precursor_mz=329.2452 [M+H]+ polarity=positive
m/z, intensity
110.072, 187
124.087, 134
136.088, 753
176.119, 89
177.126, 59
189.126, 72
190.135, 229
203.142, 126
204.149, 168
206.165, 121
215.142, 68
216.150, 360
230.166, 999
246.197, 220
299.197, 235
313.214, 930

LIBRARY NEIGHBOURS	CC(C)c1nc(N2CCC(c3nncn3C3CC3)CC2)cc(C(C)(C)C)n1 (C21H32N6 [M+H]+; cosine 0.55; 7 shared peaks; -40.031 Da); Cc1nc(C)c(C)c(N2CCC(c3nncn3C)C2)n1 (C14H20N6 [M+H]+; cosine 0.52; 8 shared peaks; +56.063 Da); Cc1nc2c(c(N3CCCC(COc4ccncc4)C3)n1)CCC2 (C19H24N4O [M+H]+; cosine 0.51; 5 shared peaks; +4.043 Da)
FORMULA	C18H28N6
PRECURSOR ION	C18H29N6+
FRAGMENTS	313.214 C17H25N6+; 299.197 C16H23N6+; 246.197 C15H24N3+; 230.166 C14H20N3+; 216.150 C13H18N3+; 190.135 C11H16N3+; 136.088 C7H10N3+; 110.072 C5H8N3+
NAME	4-tert-butyl-6-[3-(4-methyl-4H-1,2,4-triazol-3-yl)pyrrolidin-1-yl]-2-(propan-2-yl)pyrimidine
SMILES	c1(C(C)C)nc(N2CCC(c3nncn3C)C2)cc(C(C)(C)C)n1
INSTRUMENT	Bruker timsTOF Pro 2
COLLISION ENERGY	60 eV
CCS	185.6
